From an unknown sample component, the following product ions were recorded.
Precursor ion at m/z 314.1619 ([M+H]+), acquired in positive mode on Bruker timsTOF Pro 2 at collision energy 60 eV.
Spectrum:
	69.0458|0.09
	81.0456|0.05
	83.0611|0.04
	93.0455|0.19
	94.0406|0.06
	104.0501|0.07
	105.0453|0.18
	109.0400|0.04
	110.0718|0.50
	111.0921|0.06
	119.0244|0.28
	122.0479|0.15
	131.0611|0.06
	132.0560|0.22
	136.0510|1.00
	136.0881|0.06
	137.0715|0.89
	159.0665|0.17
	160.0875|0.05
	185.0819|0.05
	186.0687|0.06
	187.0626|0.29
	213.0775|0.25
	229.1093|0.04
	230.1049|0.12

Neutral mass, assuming [M+H]+: 314.1619 - 1.0073 = 313.1546 Da.
Against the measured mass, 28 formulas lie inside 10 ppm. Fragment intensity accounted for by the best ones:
C13H20FN5O3 -1.3 ppm, 75%
C16H19N5O2 +2.4 ppm, 84%
C14H24N3O3P -2.9 ppm, 75%
Best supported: C16H19N5O2, mass error +2.4 ppm, RDBE 10.
Annotated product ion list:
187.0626 C9H7N4O+, loss of C7H13NO
137.0715 C7H9N2O+, loss of C9H11N3O
136.0510 C6H6N3O+, loss of C10H14N2O
119.0244 C6H3N2O+, loss of C10H17N3O
110.0718 C5H8N3+, loss of C11H12N2O2
Bond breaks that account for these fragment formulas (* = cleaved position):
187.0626 *c1ccc(NC(=O)c2cc(*)[nH]n2)cn1
137.0715 *C(=O)c1cc(C(C)C)[nH]n1
110.0718 *Nc1ccc(N*)nc1
All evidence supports C16H19N5O2 with the connectivity CC(C)c1cc(C(=O)Nc2ccc(NC(=O)C3CC3)nc2)n[nH]1.
